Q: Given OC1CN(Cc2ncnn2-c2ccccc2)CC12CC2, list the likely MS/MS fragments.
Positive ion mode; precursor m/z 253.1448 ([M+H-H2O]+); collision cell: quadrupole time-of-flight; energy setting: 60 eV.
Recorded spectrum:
m/z (Th)	Relative intensity [%]	Annotation
77.039	100	C6H5+
79.055	13	C6H7+
80.049	20	C5H6N+
90.046	8	C7H6+
93.057	22	C6H7N+
103.055	9
104.049	38
107.073	9	C7H9N+
108.082	13	C7H10N+
131.061	33
157.064	9	C9H7N3+
158.072	14	C9H8N3+
Collision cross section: 155.8
